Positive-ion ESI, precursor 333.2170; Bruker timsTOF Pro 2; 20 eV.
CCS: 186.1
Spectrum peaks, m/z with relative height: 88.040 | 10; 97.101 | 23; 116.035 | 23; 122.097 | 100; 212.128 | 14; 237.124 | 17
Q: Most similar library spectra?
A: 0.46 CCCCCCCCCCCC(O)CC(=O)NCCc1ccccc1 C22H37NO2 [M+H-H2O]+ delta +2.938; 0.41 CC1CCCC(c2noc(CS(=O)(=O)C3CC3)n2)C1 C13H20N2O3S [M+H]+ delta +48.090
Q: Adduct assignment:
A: [M+H]+
Q: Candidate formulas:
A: C19H28N2O3 (-0.8 ppm), C12H28N8OS (-2.9 ppm), C14H28F4N2O2 (+3.1 ppm), C16H29FN2O4 (-4.3 ppm), C15H24N8O (+7.3 ppm); 18 CHNOPSFCl formulas within 10 ppm
Q: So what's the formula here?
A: C19H28N2O3
Q: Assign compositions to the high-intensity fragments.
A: 122.097 C8H12N+; 116.035 C4H6NO3+; 97.101 C7H13+
Q: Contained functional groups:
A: amide, benzene ring
Q: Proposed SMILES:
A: C1CCCC(OCC(=O)NCC(=O)Nc2ccccc2CC)C1C
